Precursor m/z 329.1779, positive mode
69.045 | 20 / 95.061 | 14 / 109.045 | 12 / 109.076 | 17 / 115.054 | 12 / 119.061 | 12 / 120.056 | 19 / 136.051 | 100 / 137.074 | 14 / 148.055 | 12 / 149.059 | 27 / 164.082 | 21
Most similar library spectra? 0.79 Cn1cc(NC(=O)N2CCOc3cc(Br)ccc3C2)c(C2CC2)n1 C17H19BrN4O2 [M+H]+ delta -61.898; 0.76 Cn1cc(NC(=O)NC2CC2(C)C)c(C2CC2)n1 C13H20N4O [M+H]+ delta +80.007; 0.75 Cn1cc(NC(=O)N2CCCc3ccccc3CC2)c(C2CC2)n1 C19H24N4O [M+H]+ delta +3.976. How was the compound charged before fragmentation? [M+H]+. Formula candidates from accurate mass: C18H21FN4O (+2.1 ppm), C14H26F2O6 (+2.7 ppm), C21H20N4 (+5.6 ppm), C19H30Cl2 (-5.6 ppm), C13H28O9 (-8.3 ppm); 39 CHNOPSFCl formulas within 10 ppm. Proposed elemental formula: C18H21FN4O. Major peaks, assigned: 164.082 C8H10N3O+, 149.059 C7H7N3O+, 136.051 C6H6N3O+, 119.061 C7H7N2+, 115.054 C9H7+, 109.076 C6H9N2+, 109.045 C7H6F+, 69.045 C3H5N2+. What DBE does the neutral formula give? 10. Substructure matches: urea; benzene ring; pyrazole; aryl fluoride. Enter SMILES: Cc1cc(F)cc2c1CN(C(=O)Nc1cn(C)nc1C1CC1)CC2. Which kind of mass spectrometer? Bruker timsTOF Pro 2. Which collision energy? 60 eV. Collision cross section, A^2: 186.7.
